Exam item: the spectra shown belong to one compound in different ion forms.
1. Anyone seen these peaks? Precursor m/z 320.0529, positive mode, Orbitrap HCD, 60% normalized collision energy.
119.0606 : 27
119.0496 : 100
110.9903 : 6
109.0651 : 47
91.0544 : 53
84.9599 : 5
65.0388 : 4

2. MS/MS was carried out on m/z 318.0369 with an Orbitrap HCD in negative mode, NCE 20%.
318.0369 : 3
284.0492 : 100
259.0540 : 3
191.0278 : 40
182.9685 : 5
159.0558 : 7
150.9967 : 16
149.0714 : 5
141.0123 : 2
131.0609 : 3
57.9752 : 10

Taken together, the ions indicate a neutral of 319.0456 from 320.0529 as [M+H]+, 319.0442 from 318.0369 as [M-H]-.
What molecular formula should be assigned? C14H13N3O2S2
Exercise: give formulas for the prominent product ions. from the [M+H]+ precursor, 119.0606 C7H7N2+; 119.0496 C8H7O+; 110.9903 C5H3OS+; 91.0544 C7H7+
Which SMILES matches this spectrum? Cc1cccc(C(=O)NNC(=S)NC(=O)c2cccs2)c1
